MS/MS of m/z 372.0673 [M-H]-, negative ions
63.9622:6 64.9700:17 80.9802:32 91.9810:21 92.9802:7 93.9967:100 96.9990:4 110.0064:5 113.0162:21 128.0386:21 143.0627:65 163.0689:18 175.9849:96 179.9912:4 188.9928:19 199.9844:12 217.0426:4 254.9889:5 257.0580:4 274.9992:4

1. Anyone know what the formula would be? C12H18F3N3O3S2
2. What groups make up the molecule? amide; tertiary amine; sulfonamide; thiophene; trifluoromethyl
3. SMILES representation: CNS(=O)(=O)c1ccc(CNC(=O)C(C)N(C)CC(F)(F)F)s1
4. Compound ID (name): 2-[methyl(2,2,2-trifluoroethyl)amino]-N-{[5-(methylsulfamoyl)thiophen-2-yl]methyl}propanamide
5. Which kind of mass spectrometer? Bruker timsTOF Pro 2
6. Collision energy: 40 eV
7. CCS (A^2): 178.8
